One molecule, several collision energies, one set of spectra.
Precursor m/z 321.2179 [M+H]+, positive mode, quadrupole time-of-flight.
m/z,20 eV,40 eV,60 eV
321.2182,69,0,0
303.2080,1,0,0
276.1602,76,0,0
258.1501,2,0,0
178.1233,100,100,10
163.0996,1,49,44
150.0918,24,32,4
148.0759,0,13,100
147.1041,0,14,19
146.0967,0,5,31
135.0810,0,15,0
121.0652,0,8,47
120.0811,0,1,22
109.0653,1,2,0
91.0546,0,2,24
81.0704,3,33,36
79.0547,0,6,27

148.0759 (C9H10NO+) becomes the base peak at high energy, while 178.1233 (C11H16NO+) holds that role at low energy.
Molecular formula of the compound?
C18H28N2O3
Predicted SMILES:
COc1ccc(C(CN(C)C)NC(=O)C2CCC(O)CC2)cc1
Name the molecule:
N-[2-(dimethylamino)-1-(4-methoxyphenyl)ethyl]-4-hydroxycyclohexane-1-carboxamide
